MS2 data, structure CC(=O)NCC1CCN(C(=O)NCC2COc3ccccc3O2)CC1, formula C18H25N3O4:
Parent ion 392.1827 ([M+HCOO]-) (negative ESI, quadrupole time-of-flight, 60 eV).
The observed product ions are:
108.022 = 6.9
109.029 = 31.8 C6H5O2-
124.076 = 2.2 C7H10NO-
153.104 = 20.8 C8H13N2O-
155.120 = 100.0 C8H15N2O-
Collision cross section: 195.6
